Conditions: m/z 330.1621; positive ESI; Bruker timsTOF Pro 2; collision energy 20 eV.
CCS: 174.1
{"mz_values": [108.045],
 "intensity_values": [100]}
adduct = [M+H]+
formula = C18H20FN3O2
precursor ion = C18H21FN3O2+
smiles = Cc1[nH]ccc1C(=O)NC1CCN(C(=O)c2ccccc2F)CC1
name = N-[1-(2-fluorobenzoyl)piperidin-4-yl]-2-methyl-1H-pyrrole-3-carboxamide
